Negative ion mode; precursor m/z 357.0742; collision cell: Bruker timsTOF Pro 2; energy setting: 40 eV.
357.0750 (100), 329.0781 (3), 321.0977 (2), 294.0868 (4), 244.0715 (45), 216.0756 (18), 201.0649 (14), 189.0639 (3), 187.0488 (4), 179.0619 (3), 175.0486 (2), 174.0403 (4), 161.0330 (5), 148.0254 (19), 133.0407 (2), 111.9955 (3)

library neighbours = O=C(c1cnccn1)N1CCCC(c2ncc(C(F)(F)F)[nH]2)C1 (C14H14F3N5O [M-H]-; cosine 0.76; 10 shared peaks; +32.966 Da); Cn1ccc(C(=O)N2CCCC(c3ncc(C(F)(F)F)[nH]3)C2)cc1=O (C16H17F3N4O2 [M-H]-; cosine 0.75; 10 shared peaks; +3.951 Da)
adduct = [M-H]-
neutral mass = 358.0808
candidate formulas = C12H17F3N2O5S (+1.3 ppm), C15H14ClF3N4O (+1.8 ppm), C10H20ClF4N2O3P (-6.0 ppm), C14H22Cl2F2N2S (-9.5 ppm); 133 CHNOPSFCl formulas within 10 ppm
formula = C15H14ClF3N4O
precursor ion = C15H13ClF3N4O-
fragments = 294.0868 C14H11F3N3O-, 216.0756 C9H9F3N3-, 201.0649 C9H8F3N2-, 161.0330 C6H4F3N2-, 148.0254 C5H3F3N2-
rdbe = 9
groups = amide, pyridine, piperidine, imidazole, trifluoromethyl, aryl chloride
smiles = O=C(c1ccncc1Cl)N1CCCC(c2ncc(C(F)(F)F)[nH]2)C1
